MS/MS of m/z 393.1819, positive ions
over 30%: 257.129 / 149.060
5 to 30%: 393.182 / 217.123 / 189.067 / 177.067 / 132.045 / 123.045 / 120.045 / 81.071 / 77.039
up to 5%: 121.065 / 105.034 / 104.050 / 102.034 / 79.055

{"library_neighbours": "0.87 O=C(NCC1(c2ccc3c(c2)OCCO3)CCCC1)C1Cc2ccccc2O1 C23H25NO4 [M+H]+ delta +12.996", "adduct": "[M+H]+", "formula": "C23H24N2O4", "fragments": "257.129 C15H17N2O2+, 217.123 C14H17O2+, 177.067 C9H9N2O2+, 149.060 C9H9O2+, 81.071 C6H9+", "diagnostic_ions": "77.039 = phenyl", "smiles": "N#Cc1ccccc1OCC(=O)NCC1(c2ccc3c(c2)OCCO3)CCCC1", "instrument": "Bruker timsTOF Pro 2", "collision_energy": "20/40/60 eV combined", "ccs": "192.2"}
